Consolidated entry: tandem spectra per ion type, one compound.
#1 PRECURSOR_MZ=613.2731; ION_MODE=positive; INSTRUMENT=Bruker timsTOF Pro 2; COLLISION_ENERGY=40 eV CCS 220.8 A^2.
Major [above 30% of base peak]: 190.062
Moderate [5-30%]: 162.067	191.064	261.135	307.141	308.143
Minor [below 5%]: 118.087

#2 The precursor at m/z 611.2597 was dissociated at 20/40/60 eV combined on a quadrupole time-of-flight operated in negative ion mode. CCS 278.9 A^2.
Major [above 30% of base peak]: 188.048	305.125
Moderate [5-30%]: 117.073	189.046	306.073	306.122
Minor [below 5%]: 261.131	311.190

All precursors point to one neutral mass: 306.1329 from 613.2731 as [2M+H]+; 306.1335 from 611.2597 as [2M-H]-.
FORMULA: C14H18N4O4
FRAGMENTS: from the [2M-H]- precursor, 305.125 C14H17N4O4-; 188.048 C9H6N3O2-
SMILES: Cc1[nH]c2ccnn2c(=O)c1CC(=O)NC(C(=O)O)C(C)C
